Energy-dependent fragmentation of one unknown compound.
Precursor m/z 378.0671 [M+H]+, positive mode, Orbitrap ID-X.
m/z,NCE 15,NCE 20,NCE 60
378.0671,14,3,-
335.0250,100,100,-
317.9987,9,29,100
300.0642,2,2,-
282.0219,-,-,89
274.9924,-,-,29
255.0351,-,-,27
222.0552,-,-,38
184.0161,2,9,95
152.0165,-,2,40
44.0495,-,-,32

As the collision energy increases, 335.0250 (C15H12ClN2O3S+) gives way to 317.9987 (C15H9ClNO3S+) as the dominant ion.
Q: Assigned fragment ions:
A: 335.0250 C15H12ClN2O3S+; 317.9987 C15H9ClNO3S+; 282.0219 C15H8NO3S+; 274.9924 C14H8ClO2S+; 184.0161 C8H7ClNO2+; 152.0165 C7H6NOS+; 44.0495 C2H6N+
Q: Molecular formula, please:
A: C17H16ClN3O3S
Q: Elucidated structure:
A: C1Cc2c(sc3c2C(=O)NC(c2cc4c(cc2Cl)OCO4)N3)CN1C
